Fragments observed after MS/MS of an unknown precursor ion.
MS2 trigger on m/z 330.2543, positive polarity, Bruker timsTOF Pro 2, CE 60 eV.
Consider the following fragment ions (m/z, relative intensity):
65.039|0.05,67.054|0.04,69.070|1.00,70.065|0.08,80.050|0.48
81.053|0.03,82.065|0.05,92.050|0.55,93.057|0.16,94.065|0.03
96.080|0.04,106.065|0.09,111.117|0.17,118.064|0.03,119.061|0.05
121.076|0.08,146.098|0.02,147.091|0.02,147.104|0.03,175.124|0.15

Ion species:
[M+H]+
Give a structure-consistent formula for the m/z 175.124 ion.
C11H15N2+
Proposed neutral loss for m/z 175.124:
C9H17NO
What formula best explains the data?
C20H31N3O
Structural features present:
amide; tertiary amine; pyridine; piperidine
Report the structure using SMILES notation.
CC(C)(C(=O)NC1CCN(Cc2ccncc2)CC1)C1CCCC1
